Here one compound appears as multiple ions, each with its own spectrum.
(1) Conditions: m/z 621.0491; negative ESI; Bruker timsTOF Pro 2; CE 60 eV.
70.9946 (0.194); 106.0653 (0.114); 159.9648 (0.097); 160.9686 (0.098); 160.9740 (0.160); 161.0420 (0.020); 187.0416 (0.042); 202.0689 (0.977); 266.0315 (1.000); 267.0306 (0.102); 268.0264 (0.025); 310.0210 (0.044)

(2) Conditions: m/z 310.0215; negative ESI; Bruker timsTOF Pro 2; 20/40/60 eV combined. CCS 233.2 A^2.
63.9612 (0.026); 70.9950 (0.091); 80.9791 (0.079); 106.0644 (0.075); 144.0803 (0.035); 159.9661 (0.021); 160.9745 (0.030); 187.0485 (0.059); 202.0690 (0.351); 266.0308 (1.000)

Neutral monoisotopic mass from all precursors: 311.0282 from 621.0491 as [2M-H]-, 311.0288 from 310.0215 as [M-H]-.
formula: C13H13NO4S2
fragments: from the [2M-H]- precursor, 310.0210 C13H12NO4S2-; 266.0315 C12H12NO2S2-; 160.9740 C5H5O2S2-; 106.0653 C7H8N-
smiles: Cc1ccccc1NS(=O)(=O)c1cc(C)c(C(=O)O)s1
